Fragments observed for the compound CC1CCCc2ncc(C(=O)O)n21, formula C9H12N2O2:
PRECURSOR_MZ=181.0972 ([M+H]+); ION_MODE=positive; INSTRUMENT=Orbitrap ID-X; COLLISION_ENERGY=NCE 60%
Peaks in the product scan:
(52.0179 26)
(54.0335 13)
(66.0335 11)
(79.0286 23)
(80.0364 41)
(81.0443 13)
(93.0443 32)
(106.0521 19)
(107.0599 12)
(119.0599 18)
(121.0392 25)
(121.0755 100)
(125.0340 58)
(126.0418 24)
(135.0548 14)
(139.0497 73)
(163.0861 28)
(181.0969 18)
